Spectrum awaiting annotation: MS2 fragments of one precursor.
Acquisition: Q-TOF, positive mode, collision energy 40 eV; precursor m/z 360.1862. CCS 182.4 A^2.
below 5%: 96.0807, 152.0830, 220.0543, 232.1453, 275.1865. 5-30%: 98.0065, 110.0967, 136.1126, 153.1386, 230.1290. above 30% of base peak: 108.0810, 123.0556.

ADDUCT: [M+H]+
FORMULA: C18H25N5OS
SMILES: CCc1cc(C(=O)N2CCC3(CC2)CC3N(C)Cc2nccs2)[nH]n1
